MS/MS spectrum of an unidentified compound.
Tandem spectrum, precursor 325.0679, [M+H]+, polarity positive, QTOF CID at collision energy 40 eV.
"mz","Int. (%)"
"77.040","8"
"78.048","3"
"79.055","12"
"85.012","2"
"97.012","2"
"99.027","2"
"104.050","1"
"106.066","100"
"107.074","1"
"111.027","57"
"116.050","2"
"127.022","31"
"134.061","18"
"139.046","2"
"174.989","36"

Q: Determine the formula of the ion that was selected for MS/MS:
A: C14H17N2O3S2+
Q: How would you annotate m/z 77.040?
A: C6H5+
Q: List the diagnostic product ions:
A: 77.040 = phenyl
Q: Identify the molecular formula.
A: C14H16N2O3S2
Q: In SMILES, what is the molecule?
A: Cc1cc(S(=O)(=O)NC(C(N)=O)c2ccccc2)c(C)s1
Q: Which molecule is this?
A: 2-(2,5-dimethylthiophene-3-sulfonamido)-2-phenylacetamide
